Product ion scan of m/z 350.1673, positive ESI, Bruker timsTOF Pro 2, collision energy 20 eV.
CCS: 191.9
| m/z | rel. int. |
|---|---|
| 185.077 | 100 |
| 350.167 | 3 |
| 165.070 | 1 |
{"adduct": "[M+H]+", "formula": "C21H20FN3O", "fragments": "185.077 C13H10F+", "smiles": "O=C(NC(c1ccccc1)c1ccc(F)cc1)C1CCCc2[nH]cnc21", "name": "N-[(4-fluorophenyl)(phenyl)methyl]-4,5,6,7-tetrahydro-1H-1,3-benzodiazole-4-carboxamide"}
